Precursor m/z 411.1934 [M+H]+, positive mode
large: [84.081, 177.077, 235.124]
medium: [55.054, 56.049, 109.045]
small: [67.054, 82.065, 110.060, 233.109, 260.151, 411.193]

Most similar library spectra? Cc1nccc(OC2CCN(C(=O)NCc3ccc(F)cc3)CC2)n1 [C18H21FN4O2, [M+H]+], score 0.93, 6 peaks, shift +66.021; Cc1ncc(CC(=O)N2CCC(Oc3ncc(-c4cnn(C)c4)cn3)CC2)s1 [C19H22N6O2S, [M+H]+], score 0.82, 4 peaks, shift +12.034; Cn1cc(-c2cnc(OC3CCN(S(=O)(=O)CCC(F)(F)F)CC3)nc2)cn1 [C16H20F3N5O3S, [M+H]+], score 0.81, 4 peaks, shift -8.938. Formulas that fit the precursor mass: C20H33ClF2O2S (+0.8 ppm), C14H31N6O4PS (-0.9 ppm), C21H23FN6O2 (-1.3 ppm), C20H27FN2O6 (+2.0 ppm), C15H28ClF5N4O (-2.6 ppm); 63 CHNOPSFCl formulas within 5 ppm. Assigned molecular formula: C21H23FN6O2. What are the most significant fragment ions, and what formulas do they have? 235.124 C13H16FN2O+, 177.077 C8H9N4O+, 84.081 C5H10N+, 56.049 C3H6N+, 55.054 C4H7+. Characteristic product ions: 109.045 = fluorobenzyl; 84.081 = tetrahydropyridinium (piperidine type). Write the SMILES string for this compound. Cn1cc(-c2cnc(OC3CCN(C(=O)NCc4ccc(F)cc4)CC3)nc2)cn1. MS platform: Orbitrap ID-X. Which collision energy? NCE 15/20/30/60 merged.
